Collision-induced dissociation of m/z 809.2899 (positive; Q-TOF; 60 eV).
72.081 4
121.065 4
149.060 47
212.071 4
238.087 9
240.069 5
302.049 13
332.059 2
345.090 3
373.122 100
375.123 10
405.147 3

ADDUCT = [2M+H]+
NEUTRAL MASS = 404.1406
FORMULA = C20H24N2O5S
SMILES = CCN(CC)S(=O)(=O)c1cccc(C(=O)NCc2ccc(C(=O)OC)cc2)c1
NAME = methyl 4-({[3-(diethylsulfamoyl)phenyl]formamido}methyl)benzoate
